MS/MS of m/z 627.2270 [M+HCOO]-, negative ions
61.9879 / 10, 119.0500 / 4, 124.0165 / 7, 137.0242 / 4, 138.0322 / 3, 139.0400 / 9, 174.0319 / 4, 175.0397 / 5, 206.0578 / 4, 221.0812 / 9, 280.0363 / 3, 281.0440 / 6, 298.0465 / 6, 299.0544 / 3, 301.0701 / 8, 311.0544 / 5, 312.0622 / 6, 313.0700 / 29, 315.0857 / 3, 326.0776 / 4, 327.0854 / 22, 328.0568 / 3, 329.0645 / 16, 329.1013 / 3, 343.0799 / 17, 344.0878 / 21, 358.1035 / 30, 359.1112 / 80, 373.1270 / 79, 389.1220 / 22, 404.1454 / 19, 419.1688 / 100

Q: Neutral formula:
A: C28H38O13
Q: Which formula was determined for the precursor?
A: C29H39O15-
Q: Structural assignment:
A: O(C)c1cc(C2c3cc(OC)c(OC4OC(CO)C(O)C(O)C4O)c(OC)c3CC(CO)C2CO)cc(OC)c1O
Q: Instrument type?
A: Orbitrap ID-X, MSn scans merged into one pseudo-MS2
Q: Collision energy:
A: NCE 15/20/40/60 merged
